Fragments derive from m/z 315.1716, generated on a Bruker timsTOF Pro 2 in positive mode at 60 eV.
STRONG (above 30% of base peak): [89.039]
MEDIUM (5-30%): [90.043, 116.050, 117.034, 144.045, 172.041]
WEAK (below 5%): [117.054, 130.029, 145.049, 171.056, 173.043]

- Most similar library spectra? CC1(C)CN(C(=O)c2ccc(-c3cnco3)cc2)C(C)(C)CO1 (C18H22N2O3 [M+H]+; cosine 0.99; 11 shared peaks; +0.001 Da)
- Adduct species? [M+H]+
- Identify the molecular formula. C18H22N2O3
- Annotate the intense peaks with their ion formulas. 172.041 C10H6NO2+; 144.045 C9H6NO+; 117.034 C8H5O+; 116.050 C8H6N+; 89.039 C7H5+
- For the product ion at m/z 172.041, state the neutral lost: C8H17NO
- Compound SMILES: CC(C)CC1COCCN1C(=O)c1ccc(-c2cnco2)cc1
